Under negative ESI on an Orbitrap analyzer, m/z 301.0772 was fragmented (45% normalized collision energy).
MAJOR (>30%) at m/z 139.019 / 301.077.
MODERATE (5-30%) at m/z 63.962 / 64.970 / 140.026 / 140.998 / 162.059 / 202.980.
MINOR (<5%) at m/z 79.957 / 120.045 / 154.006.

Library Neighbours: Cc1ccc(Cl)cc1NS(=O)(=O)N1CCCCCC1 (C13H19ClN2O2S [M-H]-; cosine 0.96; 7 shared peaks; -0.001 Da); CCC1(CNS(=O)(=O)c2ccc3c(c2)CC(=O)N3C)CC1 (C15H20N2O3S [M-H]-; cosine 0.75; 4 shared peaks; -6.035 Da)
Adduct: [M-H]-
Candidate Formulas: C11H15FN4O3S (-1.4 ppm), C13H19ClN2O2S (-3.6 ppm), C13H16ClFN2O3 (+3.7 ppm), C10H22O6S2 (-4.3 ppm), C12H16FN2O4P (+4.3 ppm); 26 CHNOPSFCl formulas within 5 ppm
Formula: C13H19ClN2O2S
Fragments: 202.980 C7H6ClNO2S-; 162.059 C6H12NO2S-; 140.026 C7H7ClN-; 64.970 HO2S-; 63.962 O2S-
Smiles: Cc1ccc(Cl)cc1NS(=O)(=O)N1CCC(C)CC1
